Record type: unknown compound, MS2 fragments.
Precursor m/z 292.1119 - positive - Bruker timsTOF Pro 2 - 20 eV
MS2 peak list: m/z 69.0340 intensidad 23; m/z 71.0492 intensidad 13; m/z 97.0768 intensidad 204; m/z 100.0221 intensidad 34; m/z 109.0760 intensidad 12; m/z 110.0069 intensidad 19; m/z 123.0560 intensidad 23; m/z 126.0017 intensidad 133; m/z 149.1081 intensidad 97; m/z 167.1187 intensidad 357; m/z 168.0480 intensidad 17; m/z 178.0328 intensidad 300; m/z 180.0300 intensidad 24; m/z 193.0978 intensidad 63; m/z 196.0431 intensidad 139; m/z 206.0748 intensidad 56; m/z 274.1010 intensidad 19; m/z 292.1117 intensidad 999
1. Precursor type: [M+H]+
2. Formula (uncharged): C14H17N3O2S
3. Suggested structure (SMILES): Cc1c(C2OCCC2C(=O)Nc2ccsc2)cnn1C
